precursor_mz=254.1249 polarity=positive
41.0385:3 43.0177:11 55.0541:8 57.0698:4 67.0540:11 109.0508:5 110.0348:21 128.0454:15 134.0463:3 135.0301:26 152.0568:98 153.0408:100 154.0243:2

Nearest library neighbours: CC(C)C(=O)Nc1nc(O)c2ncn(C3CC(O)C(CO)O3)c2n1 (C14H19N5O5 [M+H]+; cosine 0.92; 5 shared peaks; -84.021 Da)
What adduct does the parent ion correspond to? [M+H]+
MolecularFormula: C10H15N5O3
Formula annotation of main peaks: 152.0568 C5H6N5O+; 135.0301 C5H3N4O+; 109.0508 C4H5N4+; 67.0540 C5H7+; 57.0698 C4H9+; 55.0541 C4H7+; 43.0177 C2H3O+; 41.0385 C3H5+
What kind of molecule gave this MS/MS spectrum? Organoheterocyclic compounds > Imidazopyrimidines
What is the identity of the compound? Omaciclovir
Which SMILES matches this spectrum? Nc1nc(=O)c2ncn(CC(CO)CCO)c2[nH]1
Instrument: Orbitrap ID-X
Energy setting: 60% (normalized)
